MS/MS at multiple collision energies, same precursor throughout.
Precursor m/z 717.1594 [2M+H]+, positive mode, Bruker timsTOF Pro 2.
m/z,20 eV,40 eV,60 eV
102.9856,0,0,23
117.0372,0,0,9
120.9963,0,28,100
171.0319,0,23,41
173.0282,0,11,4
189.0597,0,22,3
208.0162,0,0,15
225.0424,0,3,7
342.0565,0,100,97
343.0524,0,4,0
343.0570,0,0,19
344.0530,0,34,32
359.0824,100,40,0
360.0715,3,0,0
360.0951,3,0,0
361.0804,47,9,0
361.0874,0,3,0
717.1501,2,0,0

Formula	C15H19ClN2O4S
Smiles	c1(Cl)ccc(NC(=O)CCS(=O)(=O)C2CCCC2)cc1C(N)=O
